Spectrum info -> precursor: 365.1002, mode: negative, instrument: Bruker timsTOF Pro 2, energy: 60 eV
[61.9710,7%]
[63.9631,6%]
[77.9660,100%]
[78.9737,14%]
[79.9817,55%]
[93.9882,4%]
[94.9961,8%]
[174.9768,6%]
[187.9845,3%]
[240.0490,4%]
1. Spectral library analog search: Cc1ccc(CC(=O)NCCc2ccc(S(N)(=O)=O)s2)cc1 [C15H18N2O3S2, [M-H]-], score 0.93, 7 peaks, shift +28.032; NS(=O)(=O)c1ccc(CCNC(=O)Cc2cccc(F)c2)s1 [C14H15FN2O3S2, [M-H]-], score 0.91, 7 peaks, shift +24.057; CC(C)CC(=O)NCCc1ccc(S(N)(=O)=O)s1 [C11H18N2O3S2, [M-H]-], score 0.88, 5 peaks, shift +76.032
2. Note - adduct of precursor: [M-H]-
3. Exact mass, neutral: 366.1072
4. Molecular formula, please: C17H22N2O3S2
5. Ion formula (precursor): C17H21N2O3S2-
6. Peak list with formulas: 94.9961 C5H3S-, 79.9817 H2NO2S-, 78.9737 HNO2S-, 77.9660 NO2S-, 61.9710 NOS-
7. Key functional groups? amide; sulfonamide; benzene ring; thiophene
8. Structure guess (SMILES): CCCC(C(=O)NCCc1ccc(S(N)(=O)=O)s1)c1ccccc1
9. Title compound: 2-phenyl-N-[2-(5-sulfamoylthiophen-2-yl)ethyl]pentanamide
